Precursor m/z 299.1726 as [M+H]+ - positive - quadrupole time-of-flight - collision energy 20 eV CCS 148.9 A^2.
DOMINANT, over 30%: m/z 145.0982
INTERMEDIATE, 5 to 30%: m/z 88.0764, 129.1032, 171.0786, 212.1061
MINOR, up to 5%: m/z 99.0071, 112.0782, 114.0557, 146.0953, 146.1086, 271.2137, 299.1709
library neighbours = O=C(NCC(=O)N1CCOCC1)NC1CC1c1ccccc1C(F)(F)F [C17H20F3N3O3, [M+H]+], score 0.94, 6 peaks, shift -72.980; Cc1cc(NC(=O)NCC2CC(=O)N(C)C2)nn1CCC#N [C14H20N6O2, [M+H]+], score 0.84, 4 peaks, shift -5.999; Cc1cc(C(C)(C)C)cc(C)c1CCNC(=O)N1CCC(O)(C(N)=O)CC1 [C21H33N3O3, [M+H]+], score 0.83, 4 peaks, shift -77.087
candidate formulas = C11H27FN4S2 (-2.7 ppm), C13H22N4O4 (+4.1 ppm), C8H20F2N8O2 (-8.1 ppm), C13H25ClF2N2O (+10.0 ppm); 22 CHNOPSFCl formulas within 10 ppm
formula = C13H22N4O4
fragments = 145.0982 C6H13N2O2+, 129.1032 C6H13N2O+, 88.0764 C4H10NO+
groups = amide; lactam; urea; morpholine
smiles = CC1NC(=O)CCC1NC(=O)NCC(=O)N1CCOCC1
